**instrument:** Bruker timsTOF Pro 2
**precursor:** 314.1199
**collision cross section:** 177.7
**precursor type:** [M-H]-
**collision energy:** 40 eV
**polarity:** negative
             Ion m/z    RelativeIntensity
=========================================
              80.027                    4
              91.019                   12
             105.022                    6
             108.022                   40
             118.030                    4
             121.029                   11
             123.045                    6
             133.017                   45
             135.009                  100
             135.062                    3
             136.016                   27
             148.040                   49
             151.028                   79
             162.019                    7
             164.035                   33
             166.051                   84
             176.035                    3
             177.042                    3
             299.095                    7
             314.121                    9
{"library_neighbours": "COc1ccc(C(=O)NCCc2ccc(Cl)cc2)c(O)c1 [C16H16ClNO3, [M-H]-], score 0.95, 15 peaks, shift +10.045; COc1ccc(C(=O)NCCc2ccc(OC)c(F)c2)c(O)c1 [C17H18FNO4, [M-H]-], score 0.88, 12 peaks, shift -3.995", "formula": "C18H18FNO3", "precursor_ion": "C18H17FNO3-", "smiles": "c1c(F)cccc1C1CCN(C(=O)c2ccc(OC)cc2O)C1", "name": "2-[3-(3-fluorophenyl)pyrrolidine-1-carbonyl]-5-methoxyphenol"}
